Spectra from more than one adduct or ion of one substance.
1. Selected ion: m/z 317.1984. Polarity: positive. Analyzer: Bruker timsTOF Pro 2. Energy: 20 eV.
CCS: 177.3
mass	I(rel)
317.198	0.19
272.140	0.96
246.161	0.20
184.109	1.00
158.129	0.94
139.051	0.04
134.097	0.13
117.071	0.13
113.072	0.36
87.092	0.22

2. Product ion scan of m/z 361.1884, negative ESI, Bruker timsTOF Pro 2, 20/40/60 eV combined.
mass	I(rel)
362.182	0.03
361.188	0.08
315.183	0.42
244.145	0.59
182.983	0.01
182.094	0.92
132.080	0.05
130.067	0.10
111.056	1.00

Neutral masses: 316.1911 from 317.1984 as [M+H]+; 316.1902 from 361.1884 as [M+HCOO]-.
1. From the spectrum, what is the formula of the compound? C17H24N4O2
2. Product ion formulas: from the [M+HCOO]- precursor, 315.183 C17H23N4O2-, 244.145 C14H18N3O-, 182.094 C8H12N3O2-, 130.067 C9H8N-, 111.056 C5H7N2O-
3. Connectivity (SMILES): C1CC(NC(=O)NC2CC2c2ccccc2)CN1C(=O)NCC
